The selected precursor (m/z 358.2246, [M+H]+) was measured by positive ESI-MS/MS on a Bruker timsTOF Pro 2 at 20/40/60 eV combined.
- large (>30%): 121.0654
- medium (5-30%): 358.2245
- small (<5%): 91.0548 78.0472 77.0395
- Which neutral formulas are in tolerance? C19H27N5O2 (+2.4 ppm), C18H32ClN3O2 (-2.7 ppm), C11H32ClN9S (-4.7 ppm), C18H31NO6 (+6.1 ppm), C12H32N5O5P (+9.0 ppm); 29 CHNOPSFCl formulas within 10 ppm
- Neutral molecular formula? C19H27N5O2
- Report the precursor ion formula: C19H28N5O2+
- Elucidated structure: COc1ccc(Cn2cnc(NC(=O)N3CC(C)CCCC3C)n2)cc1
